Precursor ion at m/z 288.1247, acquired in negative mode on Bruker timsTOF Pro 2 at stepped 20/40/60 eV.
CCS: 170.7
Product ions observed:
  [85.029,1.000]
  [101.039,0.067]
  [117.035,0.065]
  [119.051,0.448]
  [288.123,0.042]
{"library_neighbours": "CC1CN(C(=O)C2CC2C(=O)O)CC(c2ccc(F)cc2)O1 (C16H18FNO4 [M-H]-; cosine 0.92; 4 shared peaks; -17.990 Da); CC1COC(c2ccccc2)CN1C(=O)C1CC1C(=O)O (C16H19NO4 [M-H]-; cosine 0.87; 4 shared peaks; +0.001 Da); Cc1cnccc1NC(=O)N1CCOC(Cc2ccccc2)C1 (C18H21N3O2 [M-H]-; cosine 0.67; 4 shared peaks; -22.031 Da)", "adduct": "[M-H]-", "formula": "C16H19NO4", "smiles": "CC1CN(C(=O)C2(C(=O)O)CC2)CC(c2ccccc2)O1"}
